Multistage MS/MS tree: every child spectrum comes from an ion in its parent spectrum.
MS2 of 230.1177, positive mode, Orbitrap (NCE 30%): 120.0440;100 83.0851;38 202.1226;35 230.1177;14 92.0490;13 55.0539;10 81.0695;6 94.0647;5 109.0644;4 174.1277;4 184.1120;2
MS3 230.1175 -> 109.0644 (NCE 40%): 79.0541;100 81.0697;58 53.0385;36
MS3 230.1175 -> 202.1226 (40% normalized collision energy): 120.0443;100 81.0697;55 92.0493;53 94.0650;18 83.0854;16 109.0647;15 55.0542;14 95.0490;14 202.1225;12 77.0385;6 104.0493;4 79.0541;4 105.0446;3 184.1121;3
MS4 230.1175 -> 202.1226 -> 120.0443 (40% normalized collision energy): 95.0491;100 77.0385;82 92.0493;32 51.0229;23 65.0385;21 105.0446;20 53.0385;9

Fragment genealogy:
C14H16NO2+ -(C7H7NO)-> C7H9O+
C14H16NO2+ -(CO)-> C13H16NO+ -(C6H10)-> C7H6NO+
Which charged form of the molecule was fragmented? [M+H-H2O]+
Which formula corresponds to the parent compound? C14H17NO3
In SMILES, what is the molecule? c1ccccc1NC(=O)C1CCCCC1C(=O)O
